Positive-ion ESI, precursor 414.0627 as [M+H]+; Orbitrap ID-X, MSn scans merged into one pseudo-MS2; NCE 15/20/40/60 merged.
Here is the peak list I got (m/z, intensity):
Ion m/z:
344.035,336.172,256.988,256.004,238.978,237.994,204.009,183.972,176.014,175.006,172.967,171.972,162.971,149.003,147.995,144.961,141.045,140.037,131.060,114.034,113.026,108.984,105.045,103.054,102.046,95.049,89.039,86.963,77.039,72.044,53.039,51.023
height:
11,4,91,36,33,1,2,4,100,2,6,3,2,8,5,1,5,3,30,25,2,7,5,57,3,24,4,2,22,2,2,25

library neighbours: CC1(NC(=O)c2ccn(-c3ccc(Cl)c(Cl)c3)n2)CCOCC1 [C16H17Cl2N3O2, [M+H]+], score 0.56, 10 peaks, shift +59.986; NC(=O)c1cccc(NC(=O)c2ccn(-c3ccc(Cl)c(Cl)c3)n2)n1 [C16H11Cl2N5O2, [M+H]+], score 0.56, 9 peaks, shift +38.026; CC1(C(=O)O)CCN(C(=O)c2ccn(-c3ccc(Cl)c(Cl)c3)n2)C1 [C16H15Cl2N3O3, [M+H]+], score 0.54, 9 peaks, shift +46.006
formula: C18H13Cl2N7O
fragments: 344.035 C17H12Cl2N3O+; 256.004 C10H8Cl2N3O+; 238.978 C10H5Cl2N2O+; 114.034 C8H4N+; 77.039 C6H5+
smiles: O=C(NC(c1ccccc1)c1nn[nH]n1)c1ccn(-c2ccc(Cl)cc2Cl)n1
name: rel-1-(2,4-dichlorophenyl)-N-[(R)-phenyl(1H-1,2,3,4-tetrazol-5-yl)methyl]-1H-pyrazole-3-carboxamide
